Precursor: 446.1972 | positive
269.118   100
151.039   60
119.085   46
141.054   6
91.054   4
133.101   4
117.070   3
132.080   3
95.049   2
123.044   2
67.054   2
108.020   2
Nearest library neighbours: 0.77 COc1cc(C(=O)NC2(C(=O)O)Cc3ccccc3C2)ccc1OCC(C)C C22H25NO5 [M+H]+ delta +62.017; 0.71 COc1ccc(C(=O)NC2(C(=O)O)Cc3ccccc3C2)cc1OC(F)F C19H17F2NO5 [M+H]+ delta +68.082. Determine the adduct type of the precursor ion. [M+H]+. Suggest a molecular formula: C27H27NO5. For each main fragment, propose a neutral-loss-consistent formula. 269.118 C17H17O3+; 151.039 C8H7O3+; 119.085 C9H11+. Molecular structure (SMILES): C1(NC(=O)c2ccc(OC)c(OCCc3cccc(C)c3)c2)(C(=O)O)Cc2ccccc2C1. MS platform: Orbitrap ID-X. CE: merged NCE 15/20/60.
